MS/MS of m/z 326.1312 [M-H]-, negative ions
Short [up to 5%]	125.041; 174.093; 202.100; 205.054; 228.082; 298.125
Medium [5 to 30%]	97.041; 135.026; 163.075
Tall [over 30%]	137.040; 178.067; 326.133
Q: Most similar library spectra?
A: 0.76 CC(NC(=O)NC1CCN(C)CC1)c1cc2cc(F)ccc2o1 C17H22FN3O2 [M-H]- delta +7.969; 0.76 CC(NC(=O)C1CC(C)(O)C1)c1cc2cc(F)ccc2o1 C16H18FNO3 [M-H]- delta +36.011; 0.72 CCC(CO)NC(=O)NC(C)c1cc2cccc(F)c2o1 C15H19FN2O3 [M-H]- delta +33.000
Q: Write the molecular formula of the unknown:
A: C18H18FN3O2
Q: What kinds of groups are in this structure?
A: amide, benzene ring, furan, aryl fluoride, alkyne
Q: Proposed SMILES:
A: C(C#C)CC1(CCC(=O)NC(C)c2cc3cc(F)ccc3o2)N=N1
Q: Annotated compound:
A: 3-[3-(but-3-yn-1-yl)-3H-diazirin-3-yl]-N-[1-(5-fluoro-1-benzofuran-2-yl)ethyl]propanamide
Q: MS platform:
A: Bruker timsTOF Pro 2
Q: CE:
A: 20/40/60 eV combined
Q: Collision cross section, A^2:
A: 180.1
